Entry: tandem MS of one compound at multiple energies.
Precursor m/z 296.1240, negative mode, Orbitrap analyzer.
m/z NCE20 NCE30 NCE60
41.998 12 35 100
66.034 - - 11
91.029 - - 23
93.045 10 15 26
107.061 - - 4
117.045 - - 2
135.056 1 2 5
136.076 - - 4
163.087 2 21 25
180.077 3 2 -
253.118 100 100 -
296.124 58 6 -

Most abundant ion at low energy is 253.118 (C12H17N2O4-); at high energy it is 41.998 (CNO-).
Adduct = [M-H]-
Fragments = 253.118 C12H17N2O4-, 93.045 C5H5N2-, 91.029 C5H3N2-, 66.034 C4H4N-, 41.998 CNO-
Formula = C13H19N3O5
Smiles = CC(C)C(=O)Nc1ccn(C2CC(O)C(CO)O2)c(=O)n1
